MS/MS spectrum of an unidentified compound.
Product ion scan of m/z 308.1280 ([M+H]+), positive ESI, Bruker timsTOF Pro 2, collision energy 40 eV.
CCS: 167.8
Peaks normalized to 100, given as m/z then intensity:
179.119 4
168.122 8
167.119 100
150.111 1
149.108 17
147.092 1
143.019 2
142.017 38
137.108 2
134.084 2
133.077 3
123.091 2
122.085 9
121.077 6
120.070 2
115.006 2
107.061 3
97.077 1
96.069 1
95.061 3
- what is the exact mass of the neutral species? 307.1200
- Determine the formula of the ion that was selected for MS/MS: C14H19ClN5O+
- Major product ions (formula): 179.119 C10H15N2O+; 167.119 C9H15N2O+; 149.108 C9H13N2+; 142.017 C5H5ClN3+; 122.085 C7H10N2+; 121.077 C7H9N2+; 95.061 C5H7N2+
- Give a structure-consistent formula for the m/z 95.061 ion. C5H7N2+
- The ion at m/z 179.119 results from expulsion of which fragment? C4H4ClN3
- Which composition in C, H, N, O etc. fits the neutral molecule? C14H18ClN5O
- Structure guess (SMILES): n1ccn(C)c1C1OCCCC1CNc1ncc(Cl)cn1
- What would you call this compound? 5-chloro-N-{[(2R,3S)-2-(1-methyl-1H-imidazol-2-yl)oxan-3-yl]methyl}pyrimidin-2-amine
